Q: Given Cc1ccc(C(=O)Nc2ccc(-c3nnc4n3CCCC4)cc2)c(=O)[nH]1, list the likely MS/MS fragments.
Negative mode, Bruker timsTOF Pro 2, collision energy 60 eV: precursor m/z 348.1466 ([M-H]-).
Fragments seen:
M/Z	INTENSITY	Annotation
90.036	0.062	C6H4N-
108.047	0.187	C6H6NO-
117.046	1.000	C7H5N2-
132.080	0.047
156.067	0.074	C10H8N2-
185.110	0.535	C12H13N2-
213.118	0.089
214.118	0.098
Collision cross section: 196.1
